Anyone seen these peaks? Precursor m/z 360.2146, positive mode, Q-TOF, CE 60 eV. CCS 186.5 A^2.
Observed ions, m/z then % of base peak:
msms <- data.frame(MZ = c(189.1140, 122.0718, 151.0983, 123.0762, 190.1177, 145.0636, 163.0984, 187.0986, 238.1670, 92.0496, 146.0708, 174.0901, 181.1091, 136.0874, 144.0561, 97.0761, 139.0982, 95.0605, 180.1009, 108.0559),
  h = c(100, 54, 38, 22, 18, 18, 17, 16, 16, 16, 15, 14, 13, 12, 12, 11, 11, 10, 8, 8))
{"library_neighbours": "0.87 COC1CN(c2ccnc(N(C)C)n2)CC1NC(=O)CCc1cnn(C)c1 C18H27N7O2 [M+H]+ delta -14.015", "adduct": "[M+H]+", "formula": "C17H25N7O2", "smiles": "COC1CN(c2ccnc(N(C)C)n2)CC1NC(=O)CCn1cccn1", "name": "rac-N-[(3R,4S)-1-[2-(dimethylamino)pyrimidin-4-yl]-4-methoxypyrrolidin-3-yl]-3-(1H-pyrazol-1-yl)propanamide"}
